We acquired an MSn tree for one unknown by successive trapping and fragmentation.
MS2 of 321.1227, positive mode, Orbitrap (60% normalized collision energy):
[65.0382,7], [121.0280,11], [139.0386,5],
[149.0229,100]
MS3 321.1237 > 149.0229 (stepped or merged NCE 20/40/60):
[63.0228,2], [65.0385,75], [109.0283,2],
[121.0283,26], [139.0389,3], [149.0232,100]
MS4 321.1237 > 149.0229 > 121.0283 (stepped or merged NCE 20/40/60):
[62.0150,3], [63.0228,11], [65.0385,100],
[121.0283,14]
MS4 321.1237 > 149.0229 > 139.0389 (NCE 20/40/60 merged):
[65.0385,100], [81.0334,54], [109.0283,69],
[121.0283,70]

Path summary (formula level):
C19H17N2O3+ -(C11H12N2)-> C8H5O3+ -(CO)-> C7H5O2+
ADDUCT	[M+H-H2O]+
FORMULA	C19H18N2O4
SMILES	Cn1ccc2cc(C(O)CNC(=O)c3ccc4c(c3)OCO4)ccc21
